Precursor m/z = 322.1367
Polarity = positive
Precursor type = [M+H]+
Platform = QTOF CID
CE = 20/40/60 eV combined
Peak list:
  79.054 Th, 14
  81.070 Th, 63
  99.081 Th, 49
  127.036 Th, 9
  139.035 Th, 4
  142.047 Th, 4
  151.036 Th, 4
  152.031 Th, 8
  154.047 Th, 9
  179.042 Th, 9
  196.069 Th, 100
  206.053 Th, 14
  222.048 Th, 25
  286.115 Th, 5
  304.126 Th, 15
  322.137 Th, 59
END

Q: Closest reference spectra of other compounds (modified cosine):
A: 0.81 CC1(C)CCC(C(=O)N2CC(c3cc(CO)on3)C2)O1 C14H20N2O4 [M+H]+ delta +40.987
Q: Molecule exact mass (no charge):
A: 321.1289
Q: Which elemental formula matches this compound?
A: C16H17F2N3O2
Q: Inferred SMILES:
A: c1ccc(-c2cc(NC(=O)C3CCC(C)(C)O3)[nH]n2)c(F)c1F
